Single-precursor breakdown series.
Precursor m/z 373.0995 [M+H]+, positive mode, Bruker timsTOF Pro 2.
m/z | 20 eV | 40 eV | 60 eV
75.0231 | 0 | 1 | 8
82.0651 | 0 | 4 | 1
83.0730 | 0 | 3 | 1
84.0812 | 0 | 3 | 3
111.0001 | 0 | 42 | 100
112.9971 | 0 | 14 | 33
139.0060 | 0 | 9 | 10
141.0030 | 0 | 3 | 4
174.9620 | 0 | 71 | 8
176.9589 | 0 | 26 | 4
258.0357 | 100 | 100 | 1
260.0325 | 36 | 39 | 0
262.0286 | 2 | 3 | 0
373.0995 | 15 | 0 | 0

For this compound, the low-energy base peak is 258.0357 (C11H13ClNO2S+) and the high-energy base peak is 111.0001 (C6H4Cl+).
{"formula": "C16H21ClN2O4S", "smiles": "O=C(C1CCCCN1S(=O)(=O)c1ccccc1Cl)N1CCOCC1", "name": "4-[1-(2-chlorobenzenesulfonyl)piperidine-2-carbonyl]morpholine"}
